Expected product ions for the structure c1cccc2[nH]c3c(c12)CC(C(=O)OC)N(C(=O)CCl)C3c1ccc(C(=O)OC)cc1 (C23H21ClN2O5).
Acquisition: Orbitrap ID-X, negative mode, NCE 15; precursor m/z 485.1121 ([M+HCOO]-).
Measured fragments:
• 439.1047 = 100 C23H20ClN2O5-
• 276.1018 = 17
